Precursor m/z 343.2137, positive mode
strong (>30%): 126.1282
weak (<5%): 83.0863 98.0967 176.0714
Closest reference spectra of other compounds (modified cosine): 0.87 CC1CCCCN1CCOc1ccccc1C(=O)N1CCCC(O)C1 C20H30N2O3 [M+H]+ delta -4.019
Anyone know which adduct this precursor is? [M+H]+
What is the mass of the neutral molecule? 342.2056
Deduce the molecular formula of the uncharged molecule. C19H26N4O2
Annotate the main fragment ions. 126.1282 C8H16N+; 83.0863 C6H11+
Propose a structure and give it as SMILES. CC1CCCCN1CCOc1ccccc1C(=O)Nc1cnn(C)c1
Identified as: N-(1-methyl-1H-pyrazol-4-yl)-2-[2-(2-methylpiperidin-1-yl)ethoxy]benzamide
MS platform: Bruker timsTOF Pro 2
Energy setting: 40 eV
Collision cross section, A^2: 180.7
